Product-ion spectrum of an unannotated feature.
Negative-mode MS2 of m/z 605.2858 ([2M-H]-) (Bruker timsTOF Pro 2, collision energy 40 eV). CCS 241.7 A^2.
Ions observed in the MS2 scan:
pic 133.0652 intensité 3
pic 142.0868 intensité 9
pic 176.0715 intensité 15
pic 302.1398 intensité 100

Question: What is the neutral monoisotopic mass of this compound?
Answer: 303.1471
Question: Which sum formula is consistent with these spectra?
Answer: C17H21NO4
Question: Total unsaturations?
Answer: 8
Question: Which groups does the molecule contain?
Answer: carboxylic acid; amide; benzene ring
Question: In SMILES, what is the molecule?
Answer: O=C(O)C(CNC(=O)C1COc2ccccc2C1)CC1CC1
